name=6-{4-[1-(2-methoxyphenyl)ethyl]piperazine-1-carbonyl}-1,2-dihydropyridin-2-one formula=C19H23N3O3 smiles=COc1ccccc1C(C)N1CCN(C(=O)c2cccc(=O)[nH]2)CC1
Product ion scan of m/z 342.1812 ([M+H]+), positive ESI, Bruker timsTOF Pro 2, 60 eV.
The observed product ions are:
# m/z,интенсивность,отнесение
77.0393,438,C6H5+
79.0549,458,C6H7+
91.0549,60,C7H7+
94.0294,197,C5H4NO+
103.0548,496,C8H7+
105.0704,999,C8H9+
119.0497,21,C8H7O+
120.0574,114,
121.0407,71,C6H5N2O+
122.0241,27,C6H4NO2+
135.0810,334,C9H11O+
165.0663,26,C8H9N2O2+
